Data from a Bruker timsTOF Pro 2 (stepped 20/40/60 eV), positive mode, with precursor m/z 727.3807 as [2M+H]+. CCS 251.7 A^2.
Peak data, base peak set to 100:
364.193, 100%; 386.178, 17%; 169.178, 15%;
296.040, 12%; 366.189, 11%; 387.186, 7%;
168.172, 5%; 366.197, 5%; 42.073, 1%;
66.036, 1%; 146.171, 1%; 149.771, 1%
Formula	C20H29NO3S
Fragments	364.193 C20H30NO3S+
Groups	amide, sulfone, benzene ring, piperidine
Smiles	CC1CCN(C(=O)Cc2ccccc2S(C)(=O)=O)CC12CCCCC2
